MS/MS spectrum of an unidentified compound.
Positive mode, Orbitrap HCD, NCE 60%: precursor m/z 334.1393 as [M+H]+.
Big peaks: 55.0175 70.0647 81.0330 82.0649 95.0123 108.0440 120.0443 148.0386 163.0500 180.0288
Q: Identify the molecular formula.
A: C16H19N3O5
Q: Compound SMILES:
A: O=C(NCC1CCN(C(=O)OC)CC1)c1cc(-c2ccco2)on1
